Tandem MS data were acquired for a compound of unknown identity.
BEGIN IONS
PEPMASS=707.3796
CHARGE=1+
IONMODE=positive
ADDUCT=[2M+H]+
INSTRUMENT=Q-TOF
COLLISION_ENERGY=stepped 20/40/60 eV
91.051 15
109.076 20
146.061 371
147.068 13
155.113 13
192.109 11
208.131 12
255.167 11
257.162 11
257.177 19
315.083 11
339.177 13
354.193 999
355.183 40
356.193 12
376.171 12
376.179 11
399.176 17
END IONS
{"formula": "C19H23N5O2", "smiles": "C(NC1CCC(=O)NC1c1ccnn1CC)c1ccc(OC)c(C#N)c1"}
